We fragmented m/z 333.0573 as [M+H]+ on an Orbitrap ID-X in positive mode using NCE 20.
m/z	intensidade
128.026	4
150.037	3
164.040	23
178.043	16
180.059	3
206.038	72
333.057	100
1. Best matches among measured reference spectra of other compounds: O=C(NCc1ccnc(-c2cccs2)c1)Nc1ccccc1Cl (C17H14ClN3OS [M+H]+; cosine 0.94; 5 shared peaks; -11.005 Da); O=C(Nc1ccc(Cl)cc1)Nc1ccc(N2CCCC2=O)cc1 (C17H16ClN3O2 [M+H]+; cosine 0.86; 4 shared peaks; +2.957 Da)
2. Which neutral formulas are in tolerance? C15H13ClN4OS (+0.5 ppm), C11H18ClFO6S (+1.1 ppm), C9H17FN2O6S2 (-3.6 ppm); 46 CHNOPSFCl formulas within 5 ppm
3. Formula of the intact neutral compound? C15H13ClN4OS
4. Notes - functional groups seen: urea; benzene ring; thiazole; aryl chloride
5. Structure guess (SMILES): Cn1c(=NNC(=O)Nc2ccc(Cl)cc2)sc2ccccc21
